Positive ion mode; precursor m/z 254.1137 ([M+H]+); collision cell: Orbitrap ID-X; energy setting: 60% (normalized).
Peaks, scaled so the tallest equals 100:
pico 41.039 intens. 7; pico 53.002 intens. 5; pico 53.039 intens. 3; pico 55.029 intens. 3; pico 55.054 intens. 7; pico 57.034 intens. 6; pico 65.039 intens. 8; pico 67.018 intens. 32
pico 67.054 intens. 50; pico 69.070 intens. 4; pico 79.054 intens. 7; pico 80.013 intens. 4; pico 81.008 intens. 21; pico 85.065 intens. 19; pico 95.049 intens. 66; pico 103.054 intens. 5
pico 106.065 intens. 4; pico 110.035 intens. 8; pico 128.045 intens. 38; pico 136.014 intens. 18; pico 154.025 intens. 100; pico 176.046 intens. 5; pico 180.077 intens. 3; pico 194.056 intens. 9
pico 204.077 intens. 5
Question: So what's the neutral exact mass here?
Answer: 253.1063
Question: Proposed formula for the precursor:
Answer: C11H16N3O4+
Question: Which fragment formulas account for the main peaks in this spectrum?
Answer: 154.025 C5H4N3O3+; 136.014 C5H2N3O2+; 128.045 C4H6N3O2+; 95.049 C6H7O+; 85.065 C5H9O+; 81.008 C3HN2O+; 67.054 C5H7+; 67.018 C4H3O+
Question: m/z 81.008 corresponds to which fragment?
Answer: C3HN2O+
Question: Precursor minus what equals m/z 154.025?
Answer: C6H12O
Question: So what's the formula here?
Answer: C11H15N3O4
Question: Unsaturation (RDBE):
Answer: 6
Question: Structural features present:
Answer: carboxylic acid, amide, methoxy, pyrazole
Question: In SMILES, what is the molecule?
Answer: COC1(CC(=O)Nc2cc(C(=O)O)[nH]n2)CCC1
